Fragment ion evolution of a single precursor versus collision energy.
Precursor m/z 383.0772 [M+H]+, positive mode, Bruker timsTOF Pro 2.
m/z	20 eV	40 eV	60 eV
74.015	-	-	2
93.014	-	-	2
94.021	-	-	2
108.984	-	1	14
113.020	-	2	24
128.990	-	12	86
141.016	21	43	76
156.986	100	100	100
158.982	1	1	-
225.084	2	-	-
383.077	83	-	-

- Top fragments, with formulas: 113.020 C6H3F2+; 108.984 C6H2Cl+
- Molecular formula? C18H14ClF3N2O2
- Any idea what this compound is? 1-(2-chloro-3-fluorobenzoyl)-4-(2,6-difluorobenzoyl)piperazine
- Identify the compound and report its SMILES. C(=O)(c1cccc(F)c1Cl)N1CCN(C(=O)c2c(F)cccc2F)CC1
